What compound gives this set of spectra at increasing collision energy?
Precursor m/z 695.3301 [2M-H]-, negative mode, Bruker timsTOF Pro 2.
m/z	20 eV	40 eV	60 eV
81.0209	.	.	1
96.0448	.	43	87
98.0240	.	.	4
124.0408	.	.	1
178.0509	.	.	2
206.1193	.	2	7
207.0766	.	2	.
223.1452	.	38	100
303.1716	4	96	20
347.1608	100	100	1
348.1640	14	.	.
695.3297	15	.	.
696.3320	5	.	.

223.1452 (C12H19N2O2-) becomes the base peak at high energy, while 347.1608 (C18H23N2O5-) holds that role at low energy.
Fragments: 347.1608 C18H23N2O5-; 303.1716 C17H23N2O3-; 223.1452 C12H19N2O2-; 96.0448 C5H6NO-
Formula: C18H24N2O5
Smiles: O=C1CC(C(=O)NCc2ccc(C(=O)O)o2)CN1C1CCCCCC1
